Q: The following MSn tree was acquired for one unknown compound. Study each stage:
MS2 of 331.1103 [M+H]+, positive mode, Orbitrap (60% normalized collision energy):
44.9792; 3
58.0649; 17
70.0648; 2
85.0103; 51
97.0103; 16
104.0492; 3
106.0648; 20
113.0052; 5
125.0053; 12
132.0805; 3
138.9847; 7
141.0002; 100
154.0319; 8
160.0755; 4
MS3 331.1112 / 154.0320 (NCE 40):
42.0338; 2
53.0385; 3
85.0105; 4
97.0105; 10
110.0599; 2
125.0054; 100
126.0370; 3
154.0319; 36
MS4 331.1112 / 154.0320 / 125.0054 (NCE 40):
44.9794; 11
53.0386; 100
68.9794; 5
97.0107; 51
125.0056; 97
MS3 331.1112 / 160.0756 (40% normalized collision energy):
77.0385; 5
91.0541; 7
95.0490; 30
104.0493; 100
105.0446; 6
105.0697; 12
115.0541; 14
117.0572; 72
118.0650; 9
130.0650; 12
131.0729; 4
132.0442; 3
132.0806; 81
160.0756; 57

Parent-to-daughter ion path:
C17H19N2O3S+, minus C10H11NO2 gives C7H8NOS+, minus CH3N gives C6H5OS+
C17H19N2O3S+, minus C7H9NO2S gives C10H10NO+
Formula: C17H18N2O3S
Smiles: CN(Cc1ccsc1C(=O)O)C1CCN(c2ccccc2)C1=O
